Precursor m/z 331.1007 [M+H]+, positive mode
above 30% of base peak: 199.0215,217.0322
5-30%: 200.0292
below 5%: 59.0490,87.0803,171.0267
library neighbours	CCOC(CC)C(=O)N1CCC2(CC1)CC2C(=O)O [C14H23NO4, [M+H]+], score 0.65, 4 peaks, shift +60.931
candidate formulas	C15H19FO5S (-0.9 ppm), C8H14ClF3N8O (+0.9 ppm), C18H18O4S (+2.6 ppm); 37 CHNOPSFCl formulas within 5 ppm
formula	C18H18O4S
fragments	217.0322 C12H9O2S+; 200.0292 C12H8OS+; 199.0215 C12H7OS+; 171.0267 C11H7S+; 59.0490 C3H7O+
groups	ester, benzene ring, thiophene
smiles	CCOC(=O)C(C)(C)Oc1cccc2c3ccccc3[s+]([O-])c12
instrument	Orbitrap ID-X
collision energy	NCE 30%
